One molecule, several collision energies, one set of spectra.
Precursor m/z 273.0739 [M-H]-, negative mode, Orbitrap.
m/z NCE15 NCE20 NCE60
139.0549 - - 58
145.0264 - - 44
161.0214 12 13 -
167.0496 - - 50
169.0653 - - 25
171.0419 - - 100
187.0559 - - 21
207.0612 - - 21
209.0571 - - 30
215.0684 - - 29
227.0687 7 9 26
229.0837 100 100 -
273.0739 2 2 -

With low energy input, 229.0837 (C12H12F3O-) is the prominent product ion; with high energy input, 171.0419 (C9H6F3-) is.
What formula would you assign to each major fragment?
229.0837 C12H12F3O-; 227.0687 C12H10F3O-; 215.0684 C11H10F3O-; 209.0571 C12H8F3-; 207.0612 C12H9F2O-; 187.0559 C12H8FO-; 171.0419 C9H6F3-; 169.0653 C12H9O-
So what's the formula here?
C13H13F3O3
Best-matching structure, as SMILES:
O=C(O)C1(c2cccc(C(F)(F)F)c2)CCOCC1
What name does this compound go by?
4-[3-(trifluoromethyl)phenyl]oxane-4-carboxylic acid
